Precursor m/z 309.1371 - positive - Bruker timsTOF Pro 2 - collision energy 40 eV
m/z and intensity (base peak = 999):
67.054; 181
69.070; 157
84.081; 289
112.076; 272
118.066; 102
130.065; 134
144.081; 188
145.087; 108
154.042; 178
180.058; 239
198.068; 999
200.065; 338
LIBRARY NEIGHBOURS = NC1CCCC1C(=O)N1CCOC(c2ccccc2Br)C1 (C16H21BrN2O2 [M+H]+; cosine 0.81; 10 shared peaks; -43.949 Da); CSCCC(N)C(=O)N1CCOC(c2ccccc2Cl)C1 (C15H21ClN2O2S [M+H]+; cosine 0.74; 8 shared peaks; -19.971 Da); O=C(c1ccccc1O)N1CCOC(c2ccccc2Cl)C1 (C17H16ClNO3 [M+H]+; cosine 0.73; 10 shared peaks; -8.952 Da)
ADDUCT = [M+H]+
CANDIDATE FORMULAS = C12H22FN2O4P (-1.0 ppm), C16H21ClN2O2 (+2.2 ppm), C11H22Cl2N6 (+4.9 ppm); 35 CHNOPSFCl formulas within 10 ppm
FORMULA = C16H21ClN2O2
PRECURSOR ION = C16H22ClN2O2+
SMILES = NC1CCCC1C(=O)N1CCOC(c2ccccc2Cl)C1
NAME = 2-[2-(2-chlorophenyl)morpholine-4-carbonyl]cyclopentan-1-amine
